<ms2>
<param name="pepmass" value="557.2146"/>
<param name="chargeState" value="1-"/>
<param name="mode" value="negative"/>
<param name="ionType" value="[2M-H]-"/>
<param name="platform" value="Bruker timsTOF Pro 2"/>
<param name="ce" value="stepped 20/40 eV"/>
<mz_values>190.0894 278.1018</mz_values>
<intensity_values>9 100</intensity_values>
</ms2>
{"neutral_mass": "279.1107", "formula": "C14H17NO5", "precursor_ion": "C28H33N2O10-", "fragments": "278.1018 C14H16NO5-", "rdbe": "7", "smiles": "O=C(O)C(Cc1ccccc1)NC(=O)C1COCCO1"}
